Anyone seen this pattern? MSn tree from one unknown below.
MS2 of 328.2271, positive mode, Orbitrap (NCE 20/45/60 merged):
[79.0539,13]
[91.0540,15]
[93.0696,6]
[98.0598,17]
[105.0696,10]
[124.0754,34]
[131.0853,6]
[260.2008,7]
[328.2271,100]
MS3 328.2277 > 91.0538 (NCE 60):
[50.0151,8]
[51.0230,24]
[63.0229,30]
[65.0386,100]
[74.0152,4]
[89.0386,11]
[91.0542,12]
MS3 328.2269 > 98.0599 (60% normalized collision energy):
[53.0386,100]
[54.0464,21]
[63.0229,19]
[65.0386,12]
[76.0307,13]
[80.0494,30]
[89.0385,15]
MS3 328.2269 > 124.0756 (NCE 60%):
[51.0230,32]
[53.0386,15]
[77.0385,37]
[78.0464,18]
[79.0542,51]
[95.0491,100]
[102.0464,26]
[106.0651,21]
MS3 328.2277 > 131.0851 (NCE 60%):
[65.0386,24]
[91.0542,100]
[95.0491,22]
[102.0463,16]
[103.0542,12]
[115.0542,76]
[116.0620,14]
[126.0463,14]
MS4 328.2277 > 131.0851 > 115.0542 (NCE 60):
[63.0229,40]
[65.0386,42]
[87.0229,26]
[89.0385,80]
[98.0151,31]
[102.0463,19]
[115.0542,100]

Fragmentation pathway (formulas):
C21H30NO2+ -(C14H23NO2)-> C7H7+
C21H30NO2+ -(C16H22O)-> C5H8NO+
C21H30NO2+ -(C14H20O)-> C7H10NO+
C21H30NO2+ -(C11H19NO2)-> C10H11+ -(CH4)-> C9H7+
adduct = [M+H]+
formula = C21H29NO2
smiles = C#CC1(O)CCC2C3CCC4=CC(=NO)CCC4C3CCC21CC
name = Norelgestromin
